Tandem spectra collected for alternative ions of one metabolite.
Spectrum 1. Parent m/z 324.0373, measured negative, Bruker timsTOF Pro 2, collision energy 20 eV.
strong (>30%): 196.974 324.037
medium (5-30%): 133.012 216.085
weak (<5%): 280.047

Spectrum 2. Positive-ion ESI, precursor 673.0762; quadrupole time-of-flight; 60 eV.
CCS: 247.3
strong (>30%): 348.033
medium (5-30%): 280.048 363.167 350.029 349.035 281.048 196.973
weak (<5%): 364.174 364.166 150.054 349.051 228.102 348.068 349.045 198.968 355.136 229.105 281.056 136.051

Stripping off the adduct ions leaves 325.0446 from 324.0373 as [M-H]-, 325.0435 from 673.0762 as [2M+Na]+.
{"formula": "C14H15NO4S2", "fragments": "from the [M-H]- precursor, 280.047 C13H14NO2S2-; 196.974 C8H5O2S2-; 133.012 C8H5S-", "smiles": "CC1CCC(C(=O)O)N1S(=O)(=O)c1csc2ccccc12"}
